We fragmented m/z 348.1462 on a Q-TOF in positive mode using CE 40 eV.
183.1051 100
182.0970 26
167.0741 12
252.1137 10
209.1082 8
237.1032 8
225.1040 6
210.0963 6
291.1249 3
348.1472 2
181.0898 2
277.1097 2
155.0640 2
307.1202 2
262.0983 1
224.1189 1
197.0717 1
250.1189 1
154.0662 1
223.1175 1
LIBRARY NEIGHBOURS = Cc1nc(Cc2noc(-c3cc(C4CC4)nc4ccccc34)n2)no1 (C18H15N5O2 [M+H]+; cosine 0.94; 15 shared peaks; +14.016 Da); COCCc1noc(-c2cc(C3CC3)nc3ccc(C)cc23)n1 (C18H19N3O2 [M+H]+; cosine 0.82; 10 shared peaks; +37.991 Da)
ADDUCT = [M+H]+
NEUTRAL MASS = 347.1382
CANDIDATE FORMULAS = C19H17N5O2 (+2.0 ppm), C16H23F2NO3S (+6.5 ppm), C16H27ClNO3P (-8.0 ppm); 64 CHNOPSFCl formulas within 10 ppm
FORMULA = C19H17N5O2
SMILES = Cc1ccc2nc(C3CC3)cc(-c3nc(Cc4noc(C)n4)no3)c2c1
